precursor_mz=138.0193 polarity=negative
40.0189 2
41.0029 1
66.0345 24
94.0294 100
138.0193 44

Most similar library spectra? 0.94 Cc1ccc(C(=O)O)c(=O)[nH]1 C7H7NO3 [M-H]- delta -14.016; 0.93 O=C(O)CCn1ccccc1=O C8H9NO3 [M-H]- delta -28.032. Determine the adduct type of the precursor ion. [M-H]-. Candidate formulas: C4H7F2NS (-1.1 ppm), C6H5NO3 (-2.6 ppm). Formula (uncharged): C6H5NO3. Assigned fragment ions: 94.0294 C5H4NO-, 66.0345 C4H4N-. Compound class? Organoheterocyclic compounds > Pyridines and derivatives > Pyridinecarboxylic acids and derivatives. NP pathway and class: Amino acids and Peptides; Small peptides. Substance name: 3-HYDROXYPICOLINIC ACID. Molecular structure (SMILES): O=C(O)c1ncccc1O. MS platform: Orbitrap ID-X. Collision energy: NCE 20/30/60 merged.
